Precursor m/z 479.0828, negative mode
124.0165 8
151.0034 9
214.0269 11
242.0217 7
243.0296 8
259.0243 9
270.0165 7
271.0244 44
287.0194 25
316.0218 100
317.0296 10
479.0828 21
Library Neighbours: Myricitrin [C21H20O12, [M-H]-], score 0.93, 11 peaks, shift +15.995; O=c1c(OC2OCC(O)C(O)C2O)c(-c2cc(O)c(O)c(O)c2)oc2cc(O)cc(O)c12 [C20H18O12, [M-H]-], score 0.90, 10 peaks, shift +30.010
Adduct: [M-H]-
Candidate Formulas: C11H24Cl2FN10O2PS (-0.5 ppm), C21H20O13 (-0.7 ppm), C23H14F6N2O3 (-1.6 ppm), C13H23F2N4O9PS (+1.9 ppm), C19H19ClFN6O4P (+4.8 ppm); 245 CHNOPSFCl formulas within 5 ppm
Formula: C21H20O13
Precursor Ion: C21H19O13-
Fragments: 317.0296 C15H9O8-, 316.0218 C15H8O8-, 287.0194 C14H7O7-, 271.0244 C14H7O6-, 259.0243 C13H7O6-
Neutral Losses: C6H10O5 (an anhydrohexose) to 317.0296
Np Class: Shikimates and Phenylpropanoids; Flavonoids; Flavonols
Smiles: O=c1c(OC2OC(CO)C(O)C(O)C2O)c(-c2cc(O)c(O)c(O)c2)oc2cc(O)cc(O)c12
Name: myricetin-3-O-hexoside
Reported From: Betula pubescens, Betula pendula, Vitis vinifera, Trifolium repens and others
Instrument: Orbitrap ID-X, MSn scans merged into one pseudo-MS2
Collision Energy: merged NCE 20/40/45/60
